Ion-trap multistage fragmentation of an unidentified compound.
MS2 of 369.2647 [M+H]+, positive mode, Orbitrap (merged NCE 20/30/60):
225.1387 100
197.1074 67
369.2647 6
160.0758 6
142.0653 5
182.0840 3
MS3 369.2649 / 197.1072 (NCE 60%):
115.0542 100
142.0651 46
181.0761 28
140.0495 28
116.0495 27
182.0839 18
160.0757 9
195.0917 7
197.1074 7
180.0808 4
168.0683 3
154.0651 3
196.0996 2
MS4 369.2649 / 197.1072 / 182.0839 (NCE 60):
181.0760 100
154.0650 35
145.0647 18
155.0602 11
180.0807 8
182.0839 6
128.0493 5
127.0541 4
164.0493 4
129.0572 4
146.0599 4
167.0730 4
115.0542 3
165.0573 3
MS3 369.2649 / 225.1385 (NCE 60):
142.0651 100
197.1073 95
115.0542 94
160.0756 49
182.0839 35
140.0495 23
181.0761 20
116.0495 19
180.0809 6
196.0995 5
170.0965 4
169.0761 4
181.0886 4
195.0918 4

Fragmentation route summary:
C22H33N4O+, minus C9H20N2O gives C13H13N2+, minus CH3 gives C12H10N2+
C22H33N4O+, minus C7H16N2O gives C15H17N2+
1. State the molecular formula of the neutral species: C22H32N4O
2. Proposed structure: c1c(CNCC(O)CN2CCCC2)c(N2CCCCC2)nc2ccccc12
